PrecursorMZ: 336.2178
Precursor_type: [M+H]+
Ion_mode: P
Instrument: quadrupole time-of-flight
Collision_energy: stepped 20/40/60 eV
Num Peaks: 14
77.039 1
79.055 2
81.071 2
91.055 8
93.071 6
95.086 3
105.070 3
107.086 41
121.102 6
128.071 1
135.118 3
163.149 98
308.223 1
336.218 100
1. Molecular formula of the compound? C19H29NO4
2. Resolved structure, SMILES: CC12CC3CC(C)(C1)CC(C(=O)N1CCC(O)(C(=O)O)CC1)(C3)C2
